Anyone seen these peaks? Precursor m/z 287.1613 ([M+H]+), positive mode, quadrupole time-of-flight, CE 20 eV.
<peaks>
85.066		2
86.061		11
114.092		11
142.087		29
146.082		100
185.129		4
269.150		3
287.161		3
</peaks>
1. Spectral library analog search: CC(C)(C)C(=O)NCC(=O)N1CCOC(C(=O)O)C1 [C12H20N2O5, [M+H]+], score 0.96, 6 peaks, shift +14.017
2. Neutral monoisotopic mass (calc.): 286.1529
3. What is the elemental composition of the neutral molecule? C13H22N2O5
4. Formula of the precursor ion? C13H23N2O5+
5. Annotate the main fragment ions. 146.082 C6H12NO3+, 142.087 C7H12NO2+, 114.092 C6H12NO+
6. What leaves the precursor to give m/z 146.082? C7H11NO2
7. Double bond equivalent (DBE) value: 4
8. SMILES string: CC(C)(C)C(=O)NCC(=O)N1CCOCC1CC(=O)O
